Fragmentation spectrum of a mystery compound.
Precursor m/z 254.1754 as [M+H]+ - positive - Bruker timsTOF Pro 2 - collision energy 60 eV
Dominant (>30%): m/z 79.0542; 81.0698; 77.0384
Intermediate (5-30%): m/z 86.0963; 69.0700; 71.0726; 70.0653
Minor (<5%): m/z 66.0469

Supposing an [M+H]+ ion, M works out to 254.1754 - 1.0073 = 253.1681 Da.
Mass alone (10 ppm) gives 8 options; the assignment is C14H23NO3, error +1.3 ppm, RDBE 4.
Product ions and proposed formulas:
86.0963 C5H12N+, loss of C9H12O3
81.0698 C6H9+, loss of C8H15NO3
79.0542 C6H7+, loss of C8H17NO3
77.0384 C6H5+, loss of C8H19NO3
71.0726 C4H9N+, loss of C10H15O3
70.0653 C4H8N+, loss of C10H16O3
69.0700 C5H9+, loss of C9H15NO3
66.0469 C5H6+, loss of C9H18NO3
For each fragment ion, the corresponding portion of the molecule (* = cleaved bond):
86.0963 *NC(*)C(C)(C)C
81.0698 *C1CC=CCC1
79.0542 *C1CC=CCC1
66.0469 *CC=CCC*
Taken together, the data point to COC(=O)C(NC(=O)C1CC=CCC1)C(C)(C)C (C14H23NO3).
